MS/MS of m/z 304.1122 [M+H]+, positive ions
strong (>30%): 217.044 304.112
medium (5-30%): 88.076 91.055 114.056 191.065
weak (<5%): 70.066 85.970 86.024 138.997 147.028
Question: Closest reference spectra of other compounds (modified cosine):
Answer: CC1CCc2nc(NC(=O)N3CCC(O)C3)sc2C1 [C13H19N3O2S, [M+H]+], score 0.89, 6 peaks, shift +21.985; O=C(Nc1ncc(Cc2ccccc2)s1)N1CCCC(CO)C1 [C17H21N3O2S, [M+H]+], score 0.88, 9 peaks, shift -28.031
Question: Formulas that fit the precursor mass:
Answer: C15H17N3O2S (+2.6 ppm), C12H15F6NO (-2.8 ppm), C8H20ClFN5O2P (+7.3 ppm); 44 CHNOPSFCl formulas within 10 ppm
Question: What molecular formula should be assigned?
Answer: C15H17N3O2S
Question: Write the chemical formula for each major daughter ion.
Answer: 217.044 C11H9N2OS+, 191.065 C10H11N2S+, 114.056 C5H8NO2+, 91.055 C7H7+, 88.076 C4H10NO+
Question: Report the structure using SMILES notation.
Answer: O=C(Nc1ncc(Cc2ccccc2)s1)N1CCC(O)C1
Question: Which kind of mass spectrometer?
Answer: Bruker timsTOF Pro 2
Question: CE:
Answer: stepped 20/40/60 eV
Question: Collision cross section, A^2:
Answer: 175.4
